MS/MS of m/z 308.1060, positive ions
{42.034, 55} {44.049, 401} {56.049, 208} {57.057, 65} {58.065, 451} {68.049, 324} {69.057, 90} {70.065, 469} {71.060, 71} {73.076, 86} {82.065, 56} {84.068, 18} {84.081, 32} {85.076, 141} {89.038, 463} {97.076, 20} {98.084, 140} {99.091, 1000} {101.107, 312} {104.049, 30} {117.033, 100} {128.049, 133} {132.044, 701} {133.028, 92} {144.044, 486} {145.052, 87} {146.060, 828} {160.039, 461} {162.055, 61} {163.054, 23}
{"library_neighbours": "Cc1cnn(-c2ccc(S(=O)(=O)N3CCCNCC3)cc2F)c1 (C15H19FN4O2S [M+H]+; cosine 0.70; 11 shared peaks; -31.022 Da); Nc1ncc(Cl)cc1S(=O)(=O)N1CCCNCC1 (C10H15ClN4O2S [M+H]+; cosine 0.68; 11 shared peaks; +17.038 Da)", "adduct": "[M+H]+", "candidate_formulas": "C14H17N3O3S (-1.1 ppm), C8H16F3N3O6 (-1.3 ppm), C9H18ClN7OS (+1.7 ppm), C22H13NO (-3.2 ppm); 26 CHNOPSFCl formulas within 5 ppm", "formula": "C14H17N3O3S", "fragments": "146.060 C9H8NO+, 144.044 C9H6NO+, 99.091 C5H11N2+", "class": "Organoheterocyclic compounds > Isoquinolines and derivatives > Isoquinolones and derivatives", "name": "Hydroxyfasudil", "smiles": "O=c1[nH]ccc2c(S(=O)(=O)N3CCCNCC3)cccc12", "instrument": "Orbitrap ID-X", "collision_energy": "NCE 60"}
